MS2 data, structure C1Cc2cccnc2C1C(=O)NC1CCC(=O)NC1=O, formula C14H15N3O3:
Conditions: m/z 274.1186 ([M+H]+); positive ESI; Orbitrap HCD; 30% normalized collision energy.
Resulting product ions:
TALL: 118.065
MEDIUM: 146.060, 163.087, 274.119
SHORT: 136.076, 256.108
